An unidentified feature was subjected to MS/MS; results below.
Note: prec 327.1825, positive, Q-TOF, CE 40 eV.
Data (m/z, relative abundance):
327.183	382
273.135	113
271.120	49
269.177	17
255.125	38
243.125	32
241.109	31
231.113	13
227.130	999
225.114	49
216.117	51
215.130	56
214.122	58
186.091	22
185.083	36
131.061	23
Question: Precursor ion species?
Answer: [M+H]+
Question: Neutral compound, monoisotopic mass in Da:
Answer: 326.1743
Question: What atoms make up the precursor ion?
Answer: C18H23N4O2+
Question: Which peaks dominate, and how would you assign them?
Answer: 273.135 C14H17N4O2+, 271.120 C14H15N4O2+, 255.125 C14H15N4O+, 243.125 C13H15N4O+, 227.130 C13H15N4+, 225.114 C13H13N4+, 215.130 C12H15N4+, 185.083 C10H9N4+
Question: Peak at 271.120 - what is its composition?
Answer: C14H15N4O2+
Question: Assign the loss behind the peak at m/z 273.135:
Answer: C4H6
Question: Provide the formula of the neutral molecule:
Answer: C18H22N4O2
Question: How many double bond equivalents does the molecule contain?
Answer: 10
Question: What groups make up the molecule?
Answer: amide, benzene ring
Question: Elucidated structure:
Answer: C1(COCC(=O)Nc2ccc(-c3nnc4n3CCCC4)cc2)CC1
